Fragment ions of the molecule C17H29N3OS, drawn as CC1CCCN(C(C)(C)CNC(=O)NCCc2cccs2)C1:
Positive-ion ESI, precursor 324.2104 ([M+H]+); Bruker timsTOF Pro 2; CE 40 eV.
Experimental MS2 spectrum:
72.081 56 C4H10N+
100.113 41 C6H14N+
111.027 100 C6H7S+
113.023 5
115.087 4 C5H11N2O+
128.054 15 C6H10NS+
154.159 3 C10H20N+
225.106 10 C11H17N2OS+
CCS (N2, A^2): 177.1
